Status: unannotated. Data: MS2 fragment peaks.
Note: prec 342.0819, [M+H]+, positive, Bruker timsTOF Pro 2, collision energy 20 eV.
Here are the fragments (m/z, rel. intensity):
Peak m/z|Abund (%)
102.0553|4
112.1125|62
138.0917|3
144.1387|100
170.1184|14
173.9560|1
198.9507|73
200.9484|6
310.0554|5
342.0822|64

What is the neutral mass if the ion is [M+H]+? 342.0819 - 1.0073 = 341.0746 Da.
The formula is C14H20BrN3O2 (+2.2 ppm, RDBE 6).
What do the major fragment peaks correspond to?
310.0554 C13H17BrN3O+, loss of methanol (CH4O)
198.9507 C6H4BrN2O+, loss of C8H17NO
170.1184 C9H16NO2+, loss of C5H5BrN2
144.1387 C8H18NO+, loss of C6H3BrN2O
138.0917 C8H12NO+, loss of C6H9BrN2O
112.1125 C7H14N+, loss of C7H7BrN2O2
Solution: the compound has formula C14H20BrN3O2 and SMILES COC1(C)CCCN(C(=O)Nc2ccncc2Br)CC1.
